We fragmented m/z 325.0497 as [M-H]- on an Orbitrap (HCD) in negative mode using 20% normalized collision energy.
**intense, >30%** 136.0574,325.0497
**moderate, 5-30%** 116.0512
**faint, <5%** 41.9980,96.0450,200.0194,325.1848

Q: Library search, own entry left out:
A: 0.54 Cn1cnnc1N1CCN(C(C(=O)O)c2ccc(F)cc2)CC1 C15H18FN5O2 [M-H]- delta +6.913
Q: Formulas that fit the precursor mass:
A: C11H16F2N2O3S2 (-0.2 ppm), C9H10F4N6OS (-1.0 ppm), C9H11ClN10S (-2.3 ppm), C8H17F2O9P (-2.6 ppm), C19H9F3O2 (+4.6 ppm); 50 CHNOPSFCl formulas within 5 ppm
Q: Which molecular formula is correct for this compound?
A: C11H16F2N2O3S2
Q: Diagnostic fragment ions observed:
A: 41.9980 = cyanate
Q: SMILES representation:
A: Cc1ncsc1CCS(=O)(=O)NC(=O)C(C)C(C)(F)F
